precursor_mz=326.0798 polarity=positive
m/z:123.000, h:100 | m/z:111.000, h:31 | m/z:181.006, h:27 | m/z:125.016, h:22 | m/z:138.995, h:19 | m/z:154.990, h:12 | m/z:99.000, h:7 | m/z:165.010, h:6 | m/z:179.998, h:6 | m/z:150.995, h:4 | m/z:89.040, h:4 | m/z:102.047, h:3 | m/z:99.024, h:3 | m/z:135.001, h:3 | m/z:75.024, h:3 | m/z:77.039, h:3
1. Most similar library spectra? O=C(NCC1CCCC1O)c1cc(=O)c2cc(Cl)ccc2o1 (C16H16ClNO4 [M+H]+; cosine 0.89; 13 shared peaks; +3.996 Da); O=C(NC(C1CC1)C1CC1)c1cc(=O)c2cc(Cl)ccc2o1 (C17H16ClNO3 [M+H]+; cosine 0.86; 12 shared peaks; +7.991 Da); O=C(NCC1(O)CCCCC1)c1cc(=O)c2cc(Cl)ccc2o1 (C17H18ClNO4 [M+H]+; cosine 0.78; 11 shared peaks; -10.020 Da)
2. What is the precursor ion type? [M+H]+
3. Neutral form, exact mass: 325.0717
4. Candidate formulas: C10H13F2N3O7 (+1.1 ppm), C16H12ClN5O (-1.6 ppm), C15H16ClNO5 (+2.5 ppm); 72 CHNOPSFCl formulas within 10 ppm
5. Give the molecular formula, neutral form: C15H16ClNO5
6. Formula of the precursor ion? C15H17ClNO5+
7. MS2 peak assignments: 181.006 C9H6ClO2+; 179.998 C9H5ClO2+; 165.010 C9H6ClO+; 150.995 C8H4ClO+; 125.016 C7H6Cl+
8. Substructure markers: 125.016 = chlorobenzyl, 77.039 = phenyl
9. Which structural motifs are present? amide; alcohol; methoxy; benzene ring; aryl chloride
10. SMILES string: COCC(C)(O)CNC(=O)c1cc(=O)c2cc(Cl)ccc2o1
11. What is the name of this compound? 6-chloro-N-(2-hydroxy-3-methoxy-2-methylpropyl)-4-oxo-4H-chromene-2-carboxamide
12. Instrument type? Bruker timsTOF Pro 2
13. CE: 60 eV
14. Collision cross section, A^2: 176.3
